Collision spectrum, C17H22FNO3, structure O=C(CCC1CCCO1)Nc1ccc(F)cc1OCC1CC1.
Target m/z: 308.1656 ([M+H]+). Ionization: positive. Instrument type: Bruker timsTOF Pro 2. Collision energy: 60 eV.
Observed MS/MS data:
mz_values = [127.076, 126.036, 110.040, 98.041, 85.029, 81.070, 81.034, 79.055];
intensity_values = [0.11, 0.34, 0.18, 1.00, 0.52, 0.50, 0.14, 0.37];
annotation = ["C7H11O2+", "C6H5FNO+", "C6H5FN+", "C5H5FN+", "C4H5O2+", "C6H9+", "C5H5O+", ""]
